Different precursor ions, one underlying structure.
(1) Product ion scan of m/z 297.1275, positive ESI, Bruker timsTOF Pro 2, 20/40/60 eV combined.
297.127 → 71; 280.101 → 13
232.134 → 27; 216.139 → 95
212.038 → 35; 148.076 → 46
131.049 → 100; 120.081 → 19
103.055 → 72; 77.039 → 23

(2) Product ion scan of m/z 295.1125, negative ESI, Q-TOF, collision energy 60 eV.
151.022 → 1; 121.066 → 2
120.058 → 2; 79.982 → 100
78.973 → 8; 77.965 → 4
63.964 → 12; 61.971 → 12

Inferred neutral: 296.1202 from 297.1275 as [M+H]+, 296.1198 from 295.1125 as [M-H]-
Formula	C14H20N2O3S
Fragments	from the [M+H]+ precursor, 216.139 C14H18NO+, 212.038 C9H10NO3S+, 148.076 C9H10NO+, 131.049 C9H7O+, 103.055 C8H7+
Smiles	Cc1cc(C)c(S(N)(=O)=O)cc1C(=O)NCC1CCC1
